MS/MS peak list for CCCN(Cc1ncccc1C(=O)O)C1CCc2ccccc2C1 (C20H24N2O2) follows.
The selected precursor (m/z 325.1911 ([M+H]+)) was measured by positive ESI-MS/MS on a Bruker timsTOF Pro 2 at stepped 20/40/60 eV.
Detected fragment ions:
mz,intensity
80.050,5
91.055,51
108.045,4
115.055,6
116.062,12
124.040,16
129.070,10
131.086,90
135.056,5
136.040,12
151.123,3
195.113,31
325.192,100
CCS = 176.9
